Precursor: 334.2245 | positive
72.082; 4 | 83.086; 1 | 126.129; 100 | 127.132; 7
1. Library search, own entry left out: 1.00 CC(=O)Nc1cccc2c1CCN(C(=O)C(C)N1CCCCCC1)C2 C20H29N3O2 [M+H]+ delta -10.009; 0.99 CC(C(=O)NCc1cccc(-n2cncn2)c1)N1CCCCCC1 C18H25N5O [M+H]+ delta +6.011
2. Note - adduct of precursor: [M+H]+
3. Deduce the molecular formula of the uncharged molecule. C17H27N5O2
4. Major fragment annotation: 126.129 C8H16N+, 72.082 C4H10N+
5. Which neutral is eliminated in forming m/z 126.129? C9H12N4O2
6. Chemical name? 6-{4-[2-(azepan-1-yl)propanoyl]piperazin-1-yl}-2,3-dihydropyridazin-3-one
7. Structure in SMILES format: CC(C(=O)N1CCN(c2ccc(=O)[nH]n2)CC1)N1CCCCCC1
8. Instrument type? Bruker timsTOF Pro 2
9. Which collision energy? 60 eV
10. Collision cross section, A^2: 181.8
